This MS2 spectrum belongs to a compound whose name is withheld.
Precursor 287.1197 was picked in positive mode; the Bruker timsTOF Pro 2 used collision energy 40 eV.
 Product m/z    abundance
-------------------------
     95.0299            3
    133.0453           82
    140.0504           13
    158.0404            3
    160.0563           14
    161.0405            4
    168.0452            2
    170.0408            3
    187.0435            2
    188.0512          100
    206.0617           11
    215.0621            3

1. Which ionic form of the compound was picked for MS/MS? [M+H]+
2. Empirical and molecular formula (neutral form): C16H15FN2O2
3. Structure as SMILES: CC1CC1NC(=O)c1ccc(Oc2cccc(F)c2)cn1
